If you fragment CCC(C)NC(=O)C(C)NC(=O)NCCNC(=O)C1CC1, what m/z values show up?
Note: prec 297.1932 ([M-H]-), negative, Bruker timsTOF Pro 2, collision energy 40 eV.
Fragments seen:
[
mz:87.057 ab:9
mz:98.061 ab:2
mz:126.092 ab:14
mz:127.087 ab:28
mz:143.120 ab:100
mz:144.127 ab:2
]
CCS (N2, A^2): 172.8
